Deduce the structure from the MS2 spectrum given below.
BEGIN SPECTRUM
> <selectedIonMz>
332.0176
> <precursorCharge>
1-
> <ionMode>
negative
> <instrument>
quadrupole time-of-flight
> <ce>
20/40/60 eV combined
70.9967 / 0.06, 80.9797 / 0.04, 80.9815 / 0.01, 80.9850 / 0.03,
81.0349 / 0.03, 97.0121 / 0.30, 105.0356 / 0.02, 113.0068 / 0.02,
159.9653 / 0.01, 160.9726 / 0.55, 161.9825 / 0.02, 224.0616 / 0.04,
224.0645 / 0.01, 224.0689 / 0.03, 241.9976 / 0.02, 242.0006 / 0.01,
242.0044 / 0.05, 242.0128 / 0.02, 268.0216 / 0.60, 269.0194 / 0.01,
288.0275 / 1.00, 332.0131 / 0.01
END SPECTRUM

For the [M-H]- case the neutral comes to 332.0176 + 1.0073 = 333.0249 Da.
Mass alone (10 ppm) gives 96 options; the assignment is C11H12FN3O4S2, error -1.4 ppm, RDBE 7.
Major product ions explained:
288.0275 C10H11FN3O2S2-, loss of carbon dioxide (CO2)
268.0216 C10H10N3O2S2-, loss of CHFO2
160.9726 C5H5O2S2-, loss of C6H6FN3O2
97.0121 C5H5S-, loss of C6H6FN3O4S
80.9797 C4HS-, loss of C7H10FN3O4S
Suggested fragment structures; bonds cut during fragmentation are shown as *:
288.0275 *c1sc(S(=O)(=O)Nc2cnn(CCF)c2)cc1C
268.0216 *CCn1cc(NS(=O)(=O)c2cc(C)c(*)s2)cn1
160.9726 *c1sc(S(*)(=O)=O)cc1C
97.0121 *c1cc(C)c(*)s1
Output: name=5-{[1-(2-fluoroethyl)-1H-pyrazol-4-yl]sulfamoyl}-3-methylthiophene-2-carboxylic acid; formula=C11H12FN3O4S2; smiles=Cc1cc(S(=O)(=O)Nc2cnn(CCF)c2)sc1C(=O)O
